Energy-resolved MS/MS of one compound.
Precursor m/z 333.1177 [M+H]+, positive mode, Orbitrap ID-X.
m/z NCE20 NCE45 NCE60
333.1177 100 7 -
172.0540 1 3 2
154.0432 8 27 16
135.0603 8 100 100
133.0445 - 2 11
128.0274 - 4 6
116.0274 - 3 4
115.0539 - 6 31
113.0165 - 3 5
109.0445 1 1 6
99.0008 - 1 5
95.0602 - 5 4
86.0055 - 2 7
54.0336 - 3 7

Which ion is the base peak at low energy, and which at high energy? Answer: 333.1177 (C16H18FN4OS+) and 135.0603 (C9H8F+), respectively.
Q: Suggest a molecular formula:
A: C16H17FN4OS
Q: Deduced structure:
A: Cc1nnc(N2CC(NC(=O)C3(c4ccc(F)cc4)CC3)C2)s1
